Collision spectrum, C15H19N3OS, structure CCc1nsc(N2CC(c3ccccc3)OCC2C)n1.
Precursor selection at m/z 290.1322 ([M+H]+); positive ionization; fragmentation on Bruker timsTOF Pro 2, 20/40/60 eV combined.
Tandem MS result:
88.0224:7 91.0551:14[C7H7+] 117.0582:9[C8H7N+] 118.0659:16[C8H8N+] 144.0692:8 170.0754:30[C7H12N3S+] 232.0911:21[C12H14N3S+] 290.1329:100[C15H20N3OS+]
CCS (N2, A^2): 159.4
